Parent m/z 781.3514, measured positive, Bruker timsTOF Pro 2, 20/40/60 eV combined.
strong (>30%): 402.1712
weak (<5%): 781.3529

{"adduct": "[2M+Na]+", "formula": "C21H22FN5O", "precursor_ion": "C42H44F2N10NaO2+"}
